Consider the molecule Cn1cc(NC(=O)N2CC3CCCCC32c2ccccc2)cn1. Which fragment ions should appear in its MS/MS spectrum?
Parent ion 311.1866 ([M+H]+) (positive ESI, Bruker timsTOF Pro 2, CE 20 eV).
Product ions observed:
s, > 30 %: m/z 124.0512
m, 5–30 %: m/z 141.0779,153.0777,171.1175,311.1871
w, ≤ 5 %: m/z 129.0706,188.1442
CCS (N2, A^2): 171.9
